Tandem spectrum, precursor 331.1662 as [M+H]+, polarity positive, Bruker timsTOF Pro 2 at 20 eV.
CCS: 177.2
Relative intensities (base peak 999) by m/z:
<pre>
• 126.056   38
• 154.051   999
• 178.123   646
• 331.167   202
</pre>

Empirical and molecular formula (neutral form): C18H22N2O4
Fragmentation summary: 178.123 C11H16NO+; 154.051 C7H8NO3+; 126.056 C6H8NO2+
To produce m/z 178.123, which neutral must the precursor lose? C7H7NO3
Identify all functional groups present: amide; imide; methoxy; benzene ring
Annotated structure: COc1ccc(C)c2c1N(C(=O)CCN1C(=O)CCC1=O)CCC2
